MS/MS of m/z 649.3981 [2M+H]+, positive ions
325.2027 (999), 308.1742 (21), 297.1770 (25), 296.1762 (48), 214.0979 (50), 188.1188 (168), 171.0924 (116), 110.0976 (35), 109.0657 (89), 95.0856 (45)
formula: C19H24N4O
smiles: O=C(NCCc1ccnn1-c1ccccc1)C1NCC12CCCC2
instrument: Bruker timsTOF Pro 2
collision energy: 20/40/60 eV combined
ccs: 245.5
